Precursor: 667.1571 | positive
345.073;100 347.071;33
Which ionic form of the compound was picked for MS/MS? [2M+Na]+. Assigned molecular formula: C14H15ClN4O3. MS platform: Bruker timsTOF Pro 2. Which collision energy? 40 eV. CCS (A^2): 242.3.
